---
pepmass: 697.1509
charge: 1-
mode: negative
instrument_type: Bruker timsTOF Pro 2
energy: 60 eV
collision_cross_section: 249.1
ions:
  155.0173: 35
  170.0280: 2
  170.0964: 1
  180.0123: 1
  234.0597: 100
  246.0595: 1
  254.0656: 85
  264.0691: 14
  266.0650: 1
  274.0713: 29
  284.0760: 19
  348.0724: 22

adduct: [2M-H]-
neutral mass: 349.0796
formula: C14H17F2NO5S
fragments: 254.0656 C12H13FNO2S-; 155.0173 C7H7O2S-
smiles: Cc1c(C(=O)O)cccc1S(=O)(=O)N1CCC(F)(F)C(CO)C1
